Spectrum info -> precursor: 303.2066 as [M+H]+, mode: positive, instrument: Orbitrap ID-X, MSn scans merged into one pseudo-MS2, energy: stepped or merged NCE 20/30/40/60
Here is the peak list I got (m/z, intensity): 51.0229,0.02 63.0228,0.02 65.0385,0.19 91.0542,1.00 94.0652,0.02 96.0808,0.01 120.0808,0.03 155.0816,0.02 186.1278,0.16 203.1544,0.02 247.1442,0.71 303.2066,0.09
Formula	C18H26N2O2
Smiles	CC(C)(C)OC(=O)NC1CN(Cc2ccccc2)CC12CC2
